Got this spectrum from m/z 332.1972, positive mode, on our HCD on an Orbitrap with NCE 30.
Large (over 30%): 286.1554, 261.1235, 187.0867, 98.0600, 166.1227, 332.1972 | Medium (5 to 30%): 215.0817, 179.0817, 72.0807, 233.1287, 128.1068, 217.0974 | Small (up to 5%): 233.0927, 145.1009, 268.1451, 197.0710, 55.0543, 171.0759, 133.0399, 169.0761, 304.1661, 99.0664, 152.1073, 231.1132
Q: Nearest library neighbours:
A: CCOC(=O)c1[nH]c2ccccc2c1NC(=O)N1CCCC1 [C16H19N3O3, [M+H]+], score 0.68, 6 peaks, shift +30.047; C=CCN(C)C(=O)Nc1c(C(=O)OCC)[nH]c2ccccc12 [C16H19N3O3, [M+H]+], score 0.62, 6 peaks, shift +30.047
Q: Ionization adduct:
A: [M+H]+
Q: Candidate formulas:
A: C10H27ClFN7O2 (+0.1 ppm), C18H25N3O3 (+1.0 ppm), C13H28F3N3OS (-1.8 ppm), C15H29ClF3NO (+2.9 ppm); 14 CHNOPSFCl formulas within 5 ppm
Q: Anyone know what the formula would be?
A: C18H25N3O3
Q: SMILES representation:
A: CCOC(=O)c1cccnc1N1CCC(C(=O)N2CCCC2)CC1
